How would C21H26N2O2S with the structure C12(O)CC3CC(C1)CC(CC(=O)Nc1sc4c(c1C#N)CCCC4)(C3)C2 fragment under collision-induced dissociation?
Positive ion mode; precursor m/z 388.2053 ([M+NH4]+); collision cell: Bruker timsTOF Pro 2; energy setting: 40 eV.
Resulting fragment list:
strong (>30%): 133.1015 [C10H13+] 353.1686 [C21H25N2OS+] 179.0642 [C9H11N2S+]
medium (5-30%): 175.1124 [C12H15O+] 147.1173 [C11H15+] 297.1060 [C17H17N2OS+] 105.0703 [C8H9+] 221.0747 [C11H13N2OS+]
